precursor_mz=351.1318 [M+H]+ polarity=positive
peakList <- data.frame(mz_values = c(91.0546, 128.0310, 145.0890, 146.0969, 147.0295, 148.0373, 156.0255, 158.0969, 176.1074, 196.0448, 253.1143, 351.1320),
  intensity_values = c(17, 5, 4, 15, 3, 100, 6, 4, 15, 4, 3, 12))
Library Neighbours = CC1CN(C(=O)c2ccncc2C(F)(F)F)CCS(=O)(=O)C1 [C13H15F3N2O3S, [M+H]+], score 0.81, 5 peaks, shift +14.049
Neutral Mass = 350.1242
Formula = C18H17F3N2O2
Fragments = 196.0448 C9H6F2N2O+; 176.1074 C11H14NO+; 156.0255 C7H4F2NO+; 148.0373 C6H5F3N+; 146.0969 C10H12N+; 145.0890 C10H11N+; 128.0310 C6H4F2N+; 91.0546 C7H7+
Groups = amide, alcohol, benzene ring, pyridine, pyrrolidine, trifluoromethyl
Smiles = c1nccc(C(=O)N2CCC(CO)(c3ccccc3)C2)c1C(F)(F)F
Instrument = Bruker timsTOF Pro 2
Collision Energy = 40 eV
Ccs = 181.9
